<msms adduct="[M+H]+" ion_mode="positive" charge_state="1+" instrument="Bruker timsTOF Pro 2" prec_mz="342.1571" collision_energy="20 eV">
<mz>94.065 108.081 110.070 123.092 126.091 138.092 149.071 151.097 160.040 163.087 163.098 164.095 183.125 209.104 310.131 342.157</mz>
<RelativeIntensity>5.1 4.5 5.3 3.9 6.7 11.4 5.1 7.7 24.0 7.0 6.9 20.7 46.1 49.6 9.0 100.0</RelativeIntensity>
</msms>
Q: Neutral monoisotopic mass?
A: 341.1488
Q: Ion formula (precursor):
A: C17H20N5O3+
Q: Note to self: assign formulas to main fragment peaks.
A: 209.104 C9H13N4O2+, 183.125 C8H15N4O+, 160.040 C9H6NO2+
Q: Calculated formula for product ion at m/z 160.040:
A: C9H6NO2+
Q: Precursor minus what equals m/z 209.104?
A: C8H7NO
Q: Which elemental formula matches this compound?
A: C17H19N5O3
Q: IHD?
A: 11
Q: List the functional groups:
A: amide; methoxy; nitrile; benzene ring; pyrrolidine
Q: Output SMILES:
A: COC1CN(C(=O)COc2ccccc2C#N)CC1c1cn(C)nn1
